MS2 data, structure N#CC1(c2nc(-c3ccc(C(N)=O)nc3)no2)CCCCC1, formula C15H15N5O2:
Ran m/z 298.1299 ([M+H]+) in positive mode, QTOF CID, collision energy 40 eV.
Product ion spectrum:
79.055; 27 "C6H7+",
81.071; 219 "C6H9+",
108.081; 233 "C7H10N+",
118.041; 38 "C6H4N3+",
226.098; 40 "C13H12N3O+",
253.109; 1000 "C14H13N4O+",
271.119; 87 "C14H15N4O2+"
CCS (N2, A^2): 180.5
